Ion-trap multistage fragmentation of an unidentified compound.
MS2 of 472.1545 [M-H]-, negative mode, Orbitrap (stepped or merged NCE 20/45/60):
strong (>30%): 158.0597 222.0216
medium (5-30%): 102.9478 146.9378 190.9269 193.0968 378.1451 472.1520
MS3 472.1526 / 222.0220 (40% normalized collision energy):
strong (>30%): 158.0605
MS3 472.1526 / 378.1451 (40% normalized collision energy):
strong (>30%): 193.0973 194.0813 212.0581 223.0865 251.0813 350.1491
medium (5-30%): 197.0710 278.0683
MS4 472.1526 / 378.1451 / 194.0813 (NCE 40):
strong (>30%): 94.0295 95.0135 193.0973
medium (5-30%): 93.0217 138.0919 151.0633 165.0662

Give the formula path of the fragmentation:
C23H26N3O6S-, minus C13H18N2O3 gives C10H8NO3S-
- Candidate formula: C23H27N3O6S
- Structure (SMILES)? CCN(CC)C(=O)c1cc(NS(=O)(=O)c2ccc3[nH]c(=O)cc(C)c3c2)c(OC)c(OC)c1
